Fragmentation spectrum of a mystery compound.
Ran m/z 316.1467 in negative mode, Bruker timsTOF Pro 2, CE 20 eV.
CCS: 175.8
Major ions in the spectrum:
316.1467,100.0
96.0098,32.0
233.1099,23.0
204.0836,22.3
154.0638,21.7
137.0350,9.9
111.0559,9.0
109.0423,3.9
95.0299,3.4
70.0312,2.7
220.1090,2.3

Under [M-H]-, neutral M equals 316.1467 + 1.0073 = 317.1540 Da.
Formula: C17H20FN3O2, +0.1 ppm, RDBE 9 (one of 29 candidates at 10 ppm).
Breaking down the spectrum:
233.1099 C13H14FN2O-, loss of C4H5NO
204.0836 C12H11FNO-, loss of C5H8N2O
154.0638 C6H8N3O2-, loss of C11H11F
137.0350 C6H5N2O2-, loss of C11H14FN
111.0559 C5H7N2O-, loss of C12H12FNO
Bond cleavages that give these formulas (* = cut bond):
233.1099 *CNC(=O)NC1(c2ccc(F)cc2)CCCC1
204.0836 *C(=O)NC1(c2ccc(F)cc2)CCCC1
154.0638 *NC(=O)NCc1cc(C)no1
137.0350 *C(=O)NCc1cc(C)no1
The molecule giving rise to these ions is Cc1cc(CNC(=O)NC2(c3ccc(F)cc3)CCCC2)on1 (C17H20FN3O2).
